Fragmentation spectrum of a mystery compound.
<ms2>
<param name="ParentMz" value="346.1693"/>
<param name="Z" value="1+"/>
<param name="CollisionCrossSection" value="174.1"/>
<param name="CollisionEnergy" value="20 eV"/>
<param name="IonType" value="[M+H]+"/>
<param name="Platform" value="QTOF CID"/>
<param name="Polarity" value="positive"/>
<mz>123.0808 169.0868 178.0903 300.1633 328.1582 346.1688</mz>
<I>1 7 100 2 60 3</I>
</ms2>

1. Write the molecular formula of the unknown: C16H27NO5S
2. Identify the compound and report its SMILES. CC(CS(C)(=O)=O)N(C(=O)CC1(CC(=O)O)CCCC1)C1CC1
